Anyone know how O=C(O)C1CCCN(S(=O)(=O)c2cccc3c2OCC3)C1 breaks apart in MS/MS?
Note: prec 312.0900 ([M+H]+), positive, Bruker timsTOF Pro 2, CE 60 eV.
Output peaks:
             m/z    интенсивность        отнесение
         65.0387                8            C5H5+
         79.0543                4            C6H7+
         82.0651                2           C5H8N+
         91.0547              100            C7H7+
        107.0497                4           C7H7O+
        119.0498               19           C8H7O+
        135.0447                7
Ion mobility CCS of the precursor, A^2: 161.3
